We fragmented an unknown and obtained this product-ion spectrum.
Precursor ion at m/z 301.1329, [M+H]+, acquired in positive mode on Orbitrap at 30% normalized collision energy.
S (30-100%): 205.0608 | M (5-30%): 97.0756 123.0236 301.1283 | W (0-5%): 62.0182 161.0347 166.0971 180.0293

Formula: C12H20N4O3S
Smiles: Cc1cnc(OC2CCN(S(=O)(=O)N(C)C)CC2)nc1
